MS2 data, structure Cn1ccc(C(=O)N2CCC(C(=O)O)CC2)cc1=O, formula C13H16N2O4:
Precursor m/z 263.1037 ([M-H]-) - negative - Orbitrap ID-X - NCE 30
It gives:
- x=41.998, height=2, ion=CNO-
- x=80.050, height=3, ion=C5H6N-
- x=92.050, height=2, ion=C6H6N-
- x=108.045, height=100, ion=C6H6NO-
- x=110.061, height=2, ion=C6H8NO-
- x=138.056, height=3, ion=C7H8NO2-
- x=152.035, height=4
- x=162.092, height=8
- x=164.059, height=3, ion=C8H8N2O2-
- x=177.103, height=3, ion=C10H13N2O-
- x=190.087, height=2, ion=C11H12NO2-
- x=191.118, height=9, ion=C11H15N2O-
- x=219.113, height=92, ion=C12H15N2O2-
- x=263.103, height=47, ion=C13H15N2O4-
